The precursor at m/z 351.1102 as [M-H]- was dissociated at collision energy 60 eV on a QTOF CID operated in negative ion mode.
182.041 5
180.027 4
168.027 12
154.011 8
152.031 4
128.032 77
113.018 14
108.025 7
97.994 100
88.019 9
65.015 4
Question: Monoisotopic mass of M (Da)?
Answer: 352.1169
Question: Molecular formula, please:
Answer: C16H18F2N4OS
Question: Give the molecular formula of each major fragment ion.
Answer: 168.027 C8H4F2NO-; 154.011 C7H2F2NO-; 128.032 C6H4F2N-; 113.018 C4H5N2S-; 108.025 C6H3FN-; 97.994 C3H2N2S-; 88.019 C6H2N-; 65.015 C3HN2-
Question: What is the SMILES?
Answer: C(CN1CCN(c2nccs2)CC1)C(=O)Nc1ccc(F)c(F)c1
